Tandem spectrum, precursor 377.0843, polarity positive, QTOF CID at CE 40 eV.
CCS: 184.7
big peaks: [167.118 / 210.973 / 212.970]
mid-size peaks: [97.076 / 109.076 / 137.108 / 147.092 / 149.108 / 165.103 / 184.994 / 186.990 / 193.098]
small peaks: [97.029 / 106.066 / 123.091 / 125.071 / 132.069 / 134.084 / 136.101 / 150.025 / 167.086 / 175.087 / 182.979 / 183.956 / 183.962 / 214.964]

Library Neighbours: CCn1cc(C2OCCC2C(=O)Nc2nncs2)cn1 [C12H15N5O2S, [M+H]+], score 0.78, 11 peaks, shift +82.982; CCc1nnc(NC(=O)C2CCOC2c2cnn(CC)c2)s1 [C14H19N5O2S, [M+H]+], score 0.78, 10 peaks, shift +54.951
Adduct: [M+H]+
Candidate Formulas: C17H14ClF5N2 (+1.2 ppm), C17H17ClN4O2S (+2.5 ppm), C11H19ClF2N4O4S (-3.6 ppm), C13H21N4O3PS2 (-6.0 ppm), C17H22ClFO2S2 (+9.7 ppm); 169 CHNOPSFCl formulas within 10 ppm
Formula: C17H17ClN4O2S
Groups: amide, benzene ring, pyrazole, thiazole, aryl chloride
Smiles: Cc1c(C2OCCC2C(=O)Nc2nc3ccc(Cl)cc3s2)cnn1C
